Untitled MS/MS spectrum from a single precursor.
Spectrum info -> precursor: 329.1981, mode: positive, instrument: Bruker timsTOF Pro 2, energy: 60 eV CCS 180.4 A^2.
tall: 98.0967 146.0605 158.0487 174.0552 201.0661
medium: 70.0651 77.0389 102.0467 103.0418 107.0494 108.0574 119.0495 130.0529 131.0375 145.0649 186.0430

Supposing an [M+H]+ ion, M works out to 329.1981 - 1.0073 = 328.1908 Da.
Formula: C18H24N4O2, +2.7 ppm, RDBE 9 (one of 29 candidates at 10 ppm).
Breaking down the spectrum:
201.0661 C11H9N2O2+, loss of C7H16N2
186.0430 C10H6N2O2+, loss of C8H19N2
158.0487 C9H6N2O+, loss of C9H19N2O
98.0967 C6H12N+, loss of C12H13N3O2
77.0389 C6H5+, loss of C12H20N4O2; phenyl
Cleaved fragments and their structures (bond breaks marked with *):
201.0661 *C(=O)c1c[nH]nc1-c1ccc(OC)cc1
186.0430 *Oc1ccc(-c2n[nH]cc2C(*)=O)cc1
158.0487 *Oc1ccc(-c2n[nH]cc2*)cc1
98.0967 *C1CCN(C)CC1
These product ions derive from COc1ccc(-c2n[nH]cc2C(=O)N(C)C2CCN(C)CC2)cc1, molecular formula C18H24N4O2.
